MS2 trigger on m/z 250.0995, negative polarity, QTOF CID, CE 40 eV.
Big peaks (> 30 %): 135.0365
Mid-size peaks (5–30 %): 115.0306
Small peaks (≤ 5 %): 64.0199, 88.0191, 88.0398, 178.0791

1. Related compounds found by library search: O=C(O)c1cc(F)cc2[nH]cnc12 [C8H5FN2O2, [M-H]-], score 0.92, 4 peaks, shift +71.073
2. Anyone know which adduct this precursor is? [M-H]-
3. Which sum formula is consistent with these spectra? C12H14FN3O2
4. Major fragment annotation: 135.0365 C7H4FN2-, 115.0306 C7H3N2-
5. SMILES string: COCC(=O)NCCNc1cccc(F)c1C#N
